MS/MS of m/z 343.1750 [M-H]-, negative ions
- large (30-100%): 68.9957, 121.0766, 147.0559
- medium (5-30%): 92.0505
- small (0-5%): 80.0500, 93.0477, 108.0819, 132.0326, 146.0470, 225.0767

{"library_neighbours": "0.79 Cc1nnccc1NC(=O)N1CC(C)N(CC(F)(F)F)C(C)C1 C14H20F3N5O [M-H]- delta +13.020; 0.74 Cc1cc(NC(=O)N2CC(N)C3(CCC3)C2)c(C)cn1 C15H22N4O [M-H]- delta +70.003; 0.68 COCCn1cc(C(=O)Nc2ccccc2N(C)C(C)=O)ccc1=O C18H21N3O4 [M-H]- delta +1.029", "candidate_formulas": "C16H23F3N4O (-0.3 ppm), C12H29ClN4O5 (-1.1 ppm), C18H24N4O3 (-7.5 ppm); 45 CHNOPSFCl formulas within 10 ppm", "formula": "C16H23F3N4O", "smiles": "Cc1cc(NC(=O)N2CCN(CC(F)(F)F)CC(C)C2)c(C)cn1", "instrument": "Bruker timsTOF Pro 2", "collision_energy": "60 eV", "ccs": "179.0"}
